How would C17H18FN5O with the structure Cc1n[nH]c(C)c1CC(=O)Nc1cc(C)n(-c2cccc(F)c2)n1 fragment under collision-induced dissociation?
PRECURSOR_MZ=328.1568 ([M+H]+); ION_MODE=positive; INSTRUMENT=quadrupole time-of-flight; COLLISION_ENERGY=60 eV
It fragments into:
≤ 5 % | 124.056	175.067	110.041	160.044	137.072	150.072	128.050
5–30 % | 148.056	135.048	136.056	68.050	192.094	151.067	95.030	150.059
> 30 % | 109.077
